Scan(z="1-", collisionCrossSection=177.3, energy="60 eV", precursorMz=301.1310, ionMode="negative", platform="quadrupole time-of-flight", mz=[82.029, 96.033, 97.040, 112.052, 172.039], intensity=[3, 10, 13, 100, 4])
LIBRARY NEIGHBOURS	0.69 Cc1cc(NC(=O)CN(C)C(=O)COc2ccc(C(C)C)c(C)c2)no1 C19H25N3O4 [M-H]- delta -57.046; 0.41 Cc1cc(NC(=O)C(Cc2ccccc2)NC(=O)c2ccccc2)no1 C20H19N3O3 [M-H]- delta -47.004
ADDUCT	[M-H]-
NEUTRAL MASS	302.1379
CANDIDATE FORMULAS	C15H18N4O3 (+1.3 ppm), C9H24Cl2N6O (-1.9 ppm), C9H20F2N4O5 (-6.3 ppm); 33 CHNOPSFCl formulas within 10 ppm
FORMULA	C15H18N4O3
FRAGMENTS	172.039 C10H6NO2-, 112.052 C4H6N3O-, 97.040 C4H5N2O-, 96.033 C4H4N2O-
SMILES	Cc1cc(NC(=O)CN(C)C(=O)C(N)c2ccccc2)no1
NAME	2-amino-N-methyl-N-{[(5-methyl-1,2-oxazol-3-yl)carbamoyl]methyl}-2-phenylacetamide
